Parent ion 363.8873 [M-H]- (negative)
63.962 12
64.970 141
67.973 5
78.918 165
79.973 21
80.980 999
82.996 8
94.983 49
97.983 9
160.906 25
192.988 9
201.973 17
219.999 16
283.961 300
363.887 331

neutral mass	364.8947
formula	C11H9BrClNO2S2
fragments	283.961 C11H7ClNO2S2-, 80.980 C4HS-, 78.918 Br-, 64.970 HO2S-
neutral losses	BrH (hydrogen bromide) to 283.961
diagnostic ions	78.918 = bromide
rdbe	7
smiles	O=S(=O)(NCc1ccc(Cl)cc1)c1ccc(Br)s1
instrument	Orbitrap ID-X, MSn scans merged into one pseudo-MS2
collision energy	NCE 20/30/40/45/60 merged
